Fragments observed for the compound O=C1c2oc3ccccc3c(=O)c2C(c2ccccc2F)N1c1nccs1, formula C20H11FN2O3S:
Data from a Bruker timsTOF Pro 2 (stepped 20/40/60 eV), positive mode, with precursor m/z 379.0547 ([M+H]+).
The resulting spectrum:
126.997: 12 [C4H3N2OS+]; 162.997: 9; 231.039: 8; 239.046: 7; 255.023: 42 [C13H7N2O2S+]; 283.018: 33 [C14H7N2O3S+]; 331.055: 14; 379.055: 100 [C20H12FN2O3S+]
